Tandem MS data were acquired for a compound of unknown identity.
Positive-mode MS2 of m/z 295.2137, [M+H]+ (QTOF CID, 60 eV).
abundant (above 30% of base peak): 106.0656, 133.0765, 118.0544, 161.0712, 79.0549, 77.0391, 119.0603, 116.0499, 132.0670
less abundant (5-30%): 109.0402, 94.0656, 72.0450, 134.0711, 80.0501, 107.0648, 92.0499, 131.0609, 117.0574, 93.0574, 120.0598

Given [M+H]+, one obtains M = 295.2137 - 1.0073 = 294.2064 Da.
Entry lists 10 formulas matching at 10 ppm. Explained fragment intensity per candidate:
C15H26N4O2 +2.9 ppm, 66%
C10H27ClN8 +5.8 ppm, 21%
C8H23FN10O +8.1 ppm, 25%
Selected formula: C15H26N4O2 (error +2.9 ppm, RDBE 5).
Main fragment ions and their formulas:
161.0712 C9H9N2O+, loss of C6H18N2O
133.0765 C8H9N2+, loss of C7H18N2O2
119.0603 C7H7N2+, loss of C8H20N2O2
118.0544 C7H6N2+, loss of C8H21N2O2
106.0656 C7H8N+, loss of C8H19N3O2
79.0549 C6H7+, loss of C9H20N4O2
77.0391 C6H5+, loss of C9H22N4O2
Result: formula C15H26N4O2, SMILES CCC(O)CN1CCCC(c2n[nH]cc2C(=O)N(C)C)C1
Because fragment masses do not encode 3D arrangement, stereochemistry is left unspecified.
